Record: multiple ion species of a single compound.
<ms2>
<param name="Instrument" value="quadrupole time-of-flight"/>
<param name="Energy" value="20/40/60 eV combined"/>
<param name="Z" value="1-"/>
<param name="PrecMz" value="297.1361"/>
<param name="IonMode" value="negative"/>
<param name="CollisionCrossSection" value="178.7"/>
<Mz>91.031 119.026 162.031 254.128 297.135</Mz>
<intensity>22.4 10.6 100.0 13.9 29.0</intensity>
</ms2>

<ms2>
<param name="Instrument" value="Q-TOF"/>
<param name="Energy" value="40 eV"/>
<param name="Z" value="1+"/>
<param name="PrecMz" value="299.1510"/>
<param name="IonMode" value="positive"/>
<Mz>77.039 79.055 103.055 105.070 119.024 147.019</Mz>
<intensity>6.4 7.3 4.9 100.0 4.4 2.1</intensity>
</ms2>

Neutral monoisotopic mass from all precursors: 298.1434 from 297.1361 as [M-H]-; 298.1437 from 299.1510 as [M+H]+.
1. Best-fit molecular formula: C16H18N4O2
2. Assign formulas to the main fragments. from the [M-H]- precursor, 162.031 C7H4N3O2-, 119.026 C6H3N2O-, 91.031 C5H3N2-
3. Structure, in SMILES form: Cc1ccc(CN(C)C(=O)Nc2cccc(C(N)=O)n2)cc1
4. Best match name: 6-({methyl[(4-methylphenyl)methyl]carbamoyl}amino)pyridine-2-carboxamide
